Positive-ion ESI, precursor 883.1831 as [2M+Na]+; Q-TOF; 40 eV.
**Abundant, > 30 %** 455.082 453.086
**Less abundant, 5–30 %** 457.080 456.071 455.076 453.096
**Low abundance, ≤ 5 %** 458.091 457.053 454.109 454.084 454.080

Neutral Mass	430.0963
Formula	C21H20Cl2N4O2
